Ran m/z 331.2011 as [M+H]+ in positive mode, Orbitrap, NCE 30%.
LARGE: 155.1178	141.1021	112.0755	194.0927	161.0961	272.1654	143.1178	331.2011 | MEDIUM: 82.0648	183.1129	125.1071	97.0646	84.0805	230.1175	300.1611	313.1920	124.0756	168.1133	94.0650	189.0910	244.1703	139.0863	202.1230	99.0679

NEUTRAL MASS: 330.1943
PRECURSOR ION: C19H27N2O3+
FRAGMENTS: 155.1178 C8H15N2O+; 141.1021 C7H13N2O+; 112.0755 C6H10NO+
DIAGNOSTIC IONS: 84.0805 = tetrahydropyridinium (piperidine type)
FORMULA: C19H26N2O3
RDBE: 8
GROUPS: amide; benzene ring; piperidine
SMILES: CNC(=O)C1CCN(C(=O)COc2ccc3c(c2)CCCC3)CC1
